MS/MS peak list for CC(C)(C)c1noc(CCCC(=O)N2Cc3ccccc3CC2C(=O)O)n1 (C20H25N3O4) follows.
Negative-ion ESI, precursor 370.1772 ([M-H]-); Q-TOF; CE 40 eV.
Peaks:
> 174.0930 11.8 <C11H12NO->
> 176.0716 100.0 <C10H10NO2->
> 176.0791 18.2
Ion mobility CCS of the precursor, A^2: 200.1
